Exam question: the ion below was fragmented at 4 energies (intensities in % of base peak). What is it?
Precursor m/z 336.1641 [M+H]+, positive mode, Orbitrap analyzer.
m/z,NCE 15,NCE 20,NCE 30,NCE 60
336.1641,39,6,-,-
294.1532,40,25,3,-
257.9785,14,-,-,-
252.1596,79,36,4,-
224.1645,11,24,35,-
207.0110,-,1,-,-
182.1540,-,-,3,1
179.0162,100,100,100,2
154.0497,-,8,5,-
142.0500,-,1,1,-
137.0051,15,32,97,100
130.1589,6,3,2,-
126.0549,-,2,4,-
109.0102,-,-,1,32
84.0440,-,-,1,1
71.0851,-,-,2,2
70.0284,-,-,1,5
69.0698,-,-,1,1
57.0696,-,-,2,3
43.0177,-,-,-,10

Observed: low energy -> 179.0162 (C9H7O2S+) base peak; high energy -> 137.0051 (C7H5OS+) base peak.
{"fragments": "294.1532 C16H24NO2S+; 252.1596 C14H22NO3+; 224.1645 C13H22NO2+; 179.0162 C9H7O2S+; 137.0051 C7H5OS+; 109.0102 C6H5S+", "formula": "C18H25NO3S", "smiles": "CCCCC(CC)CN1C(=O)C(O)=C(C(C)=O)C1c1cccs1"}
